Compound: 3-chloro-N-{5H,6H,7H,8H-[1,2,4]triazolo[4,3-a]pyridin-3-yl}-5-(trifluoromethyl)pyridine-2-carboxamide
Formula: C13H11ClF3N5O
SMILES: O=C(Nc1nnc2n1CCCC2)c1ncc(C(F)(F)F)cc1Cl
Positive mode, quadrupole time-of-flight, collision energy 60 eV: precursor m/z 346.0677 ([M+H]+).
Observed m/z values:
high: 123.031 165.078 | mid: 69.009 137.046 146.022 179.983 181.999 | low: 150.055
